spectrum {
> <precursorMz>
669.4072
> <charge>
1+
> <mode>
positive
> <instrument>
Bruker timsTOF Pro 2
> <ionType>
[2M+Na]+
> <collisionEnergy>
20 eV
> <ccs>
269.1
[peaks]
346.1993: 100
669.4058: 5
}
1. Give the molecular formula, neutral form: C18H29NO4
2. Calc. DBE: 5
